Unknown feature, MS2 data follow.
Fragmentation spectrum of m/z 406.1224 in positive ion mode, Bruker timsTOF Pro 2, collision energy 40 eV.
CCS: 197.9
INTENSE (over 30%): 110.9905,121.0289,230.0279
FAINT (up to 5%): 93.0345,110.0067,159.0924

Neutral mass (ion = [M+H]+): 406.1224 - 1.0073 = 405.1151 Da.
Only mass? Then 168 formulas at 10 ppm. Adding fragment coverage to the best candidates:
C15H19N9OS2 -0.7 ppm, 100%
C22H19N3O3S +1.0 ppm, 100%
C14H15N9O6 +1.5 ppm, 100%
NOTE: C22H19N3O3S and C14H15N9O6 tie on coverage -> reporting C22H19N3O3S (+1.0 ppm, RDBE 15)
Proposed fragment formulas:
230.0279 C12H8NO2S+, loss of C10H12N2O
159.0924 C10H11N2+, loss of C12H9NO3S
110.9905 C5H3OS+, loss of C17H17N3O2
Likely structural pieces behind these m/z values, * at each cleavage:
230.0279 *C(=O)c1ccc(NC(=O)c2cccs2)cc1
110.9905 *C(=O)c1cccs1
Assigned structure O=C(Nc1ccccc1N1CCCC1=O)c1ccc(NC(=O)c2cccs2)cc1; molecular formula C22H19N3O3S.
